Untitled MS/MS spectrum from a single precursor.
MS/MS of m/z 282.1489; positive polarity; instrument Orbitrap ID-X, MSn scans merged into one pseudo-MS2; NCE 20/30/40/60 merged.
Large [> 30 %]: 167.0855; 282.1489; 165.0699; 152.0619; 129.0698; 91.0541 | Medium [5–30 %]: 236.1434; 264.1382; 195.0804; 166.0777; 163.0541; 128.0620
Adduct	[M+H]+
Precursor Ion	C18H20NO2+
Neutral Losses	H2O (water) to 264.1382; CH2O2 (formic acid (or H2O + CO)) to 236.1434
Formula	C18H19NO2
Rdbe	10
Groups	carboxylic acid; secondary amine; benzene ring; pyrrolidine
Smiles	O=C(O)C(c1ccccc1)(c1ccccc1)C1CCNC1
Name	(S)-2,2-diphenyl-2-(pyrrolidin-3-yl)acetic acid
